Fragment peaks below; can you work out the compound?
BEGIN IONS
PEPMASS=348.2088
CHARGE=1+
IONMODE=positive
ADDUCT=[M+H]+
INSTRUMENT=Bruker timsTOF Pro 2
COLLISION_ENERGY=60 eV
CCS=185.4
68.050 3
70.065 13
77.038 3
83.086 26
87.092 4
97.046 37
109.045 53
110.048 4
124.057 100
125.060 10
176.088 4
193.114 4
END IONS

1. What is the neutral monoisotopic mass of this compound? 347.2009
2. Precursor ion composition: C19H27FN3O2+
3. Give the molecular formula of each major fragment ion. 124.057 C7H7FN+; 109.045 C7H6F+; 97.046 C6H6F+; 83.086 C6H11+; 70.065 C4H8N+
4. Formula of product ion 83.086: C6H11+
5. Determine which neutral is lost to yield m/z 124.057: C12H20N2O2
6. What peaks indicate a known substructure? 109.045 = fluorobenzyl; 77.038 = phenyl; 70.065 = pyrrolinium (proline/pyrrolidine immonium)
7. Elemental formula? C19H26FN3O2
8. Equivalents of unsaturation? 8
9. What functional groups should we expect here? amide; secondary amine; benzene ring; pyrrolidine; aryl fluoride
10. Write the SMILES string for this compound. NC(=O)C(NC1CCN(C(=O)C2CCCCC2)C1)c1ccc(F)cc1
